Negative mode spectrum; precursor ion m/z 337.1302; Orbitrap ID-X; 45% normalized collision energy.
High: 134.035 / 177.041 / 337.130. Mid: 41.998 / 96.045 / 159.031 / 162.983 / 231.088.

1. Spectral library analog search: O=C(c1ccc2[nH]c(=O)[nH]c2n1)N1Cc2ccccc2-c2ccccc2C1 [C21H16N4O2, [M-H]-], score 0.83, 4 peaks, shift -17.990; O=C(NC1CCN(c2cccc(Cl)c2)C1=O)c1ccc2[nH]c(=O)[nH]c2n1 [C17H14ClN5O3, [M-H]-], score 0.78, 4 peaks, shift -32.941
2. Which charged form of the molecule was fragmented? [M-H]-
3. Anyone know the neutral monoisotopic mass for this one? 338.1379
4. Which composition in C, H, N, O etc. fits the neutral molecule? C18H18N4O3
5. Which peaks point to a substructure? 41.998 = cyanate
6. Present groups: amide; alcohol; benzene ring; pyrazole; pyrimidine
7. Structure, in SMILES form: O=C(NCC1(C(O)c2ccccc2)CC1)c1c[nH]n2c(=O)ccnc12
